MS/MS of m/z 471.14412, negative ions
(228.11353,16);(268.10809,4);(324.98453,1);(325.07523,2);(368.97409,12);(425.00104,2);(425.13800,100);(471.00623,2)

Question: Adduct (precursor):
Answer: [M+HCOO]-
Question: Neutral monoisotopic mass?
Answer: 426.1459
Question: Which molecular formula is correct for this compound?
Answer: C22H23ClN4O3
Question: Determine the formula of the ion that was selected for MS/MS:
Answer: C23H24ClN4O5-
Question: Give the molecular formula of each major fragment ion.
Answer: 425.13800 C22H22ClN4O3-, 268.10809 C15H14N3O2-, 228.11353 C13H14N3O-
Question: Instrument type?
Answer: Orbitrap ID-X
Question: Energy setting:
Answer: NCE 15%
